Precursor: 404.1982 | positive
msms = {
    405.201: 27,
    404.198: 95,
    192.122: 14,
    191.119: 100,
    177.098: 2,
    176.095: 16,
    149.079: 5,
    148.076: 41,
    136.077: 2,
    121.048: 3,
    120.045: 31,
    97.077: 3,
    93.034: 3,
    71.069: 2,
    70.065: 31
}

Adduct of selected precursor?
[M+H]+
Formulas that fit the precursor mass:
C15H34ClN3O5S (+0.4 ppm), C23H30ClNO3 (-1.2 ppm), C24H25N3O3 (+3.3 ppm), C17H30FN5OS2 (+8.3 ppm), C22H24F3N3O (+9.4 ppm); 98 CHNOPSFCl formulas within 10 ppm
What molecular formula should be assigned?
C24H25N3O3
Structural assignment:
c1cccc(Oc2ccccc2)c1NC(=O)CN1CCN(c2ccc(O)cc2)CC1
Which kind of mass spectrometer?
Bruker timsTOF Pro 2
Which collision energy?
20/40/60 eV combined
CCS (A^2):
202.9
